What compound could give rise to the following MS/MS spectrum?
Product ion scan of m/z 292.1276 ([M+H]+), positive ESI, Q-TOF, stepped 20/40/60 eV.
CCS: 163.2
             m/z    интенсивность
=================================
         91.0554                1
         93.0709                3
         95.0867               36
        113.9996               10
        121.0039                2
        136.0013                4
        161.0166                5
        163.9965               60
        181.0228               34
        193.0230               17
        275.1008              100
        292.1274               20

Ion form [M+H]+; neutral M computed as 292.1276 - 1.0073 = 291.1203.
Searched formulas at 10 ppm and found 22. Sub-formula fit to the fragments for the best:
C8H18N7O3P -1.9 ppm, 98%
C9H18ClN7O2 -2.5 ppm, 98%
C12H16F3N3O2 +3.0 ppm, 99%
The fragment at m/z 161.0166 argues against C8H18N7O3P, since only C12H16F3N3O2 gives a fit, namely C5H3F2N2O2+.
The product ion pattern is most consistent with C12H16F3N3O2 (mass error +3.0 ppm, RDBE 5).
Top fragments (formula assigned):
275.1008 C12H14F3N2O2+, loss of ammonia (H3N)
193.0230 C6H4F3N2O2+, loss of C6H13N
181.0228 C5H4F3N2O2+, loss of C7H13N
163.9965 C5HF3NO2+, loss of C7H16N2
161.0166 C5H3F2N2O2+, loss of C7H14FN
136.0013 C4HF3NO+, loss of C8H16N2O
95.0867 C7H11+, loss of C5H6F3N3O2
Structural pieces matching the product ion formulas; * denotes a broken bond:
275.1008 *C1(CNC(=O)c2ncoc2C(F)(F)F)CCCCC1
193.0230 *CNC(=O)c1ncoc1C(F)(F)F
181.0228 *NC(=O)c1ncoc1C(F)(F)F
163.9965 *C(=O)c1ncoc1C(F)(F)F
Answer: C12H16F3N3O2, NC1(CNC(=O)c2ncoc2C(F)(F)F)CCCCC1
